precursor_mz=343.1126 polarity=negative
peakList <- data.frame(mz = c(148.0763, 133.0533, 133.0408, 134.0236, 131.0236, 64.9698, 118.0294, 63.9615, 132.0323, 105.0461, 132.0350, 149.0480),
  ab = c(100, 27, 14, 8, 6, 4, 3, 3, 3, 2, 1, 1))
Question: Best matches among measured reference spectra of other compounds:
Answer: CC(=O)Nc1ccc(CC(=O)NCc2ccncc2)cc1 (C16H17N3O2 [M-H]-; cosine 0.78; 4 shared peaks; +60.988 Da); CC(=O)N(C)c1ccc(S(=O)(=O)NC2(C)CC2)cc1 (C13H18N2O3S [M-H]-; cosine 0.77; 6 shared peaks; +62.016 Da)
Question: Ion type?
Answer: [M-H]-
Question: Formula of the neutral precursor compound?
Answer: C18H20N2O3S
Question: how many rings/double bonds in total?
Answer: 10
Question: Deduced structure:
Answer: CC(=O)N(C)c1ccc(S(=O)(=O)NC2CC2c2ccccc2)cc1
Question: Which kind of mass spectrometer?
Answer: Bruker timsTOF Pro 2
Question: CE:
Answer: 60 eV
Question: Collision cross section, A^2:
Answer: 183.3
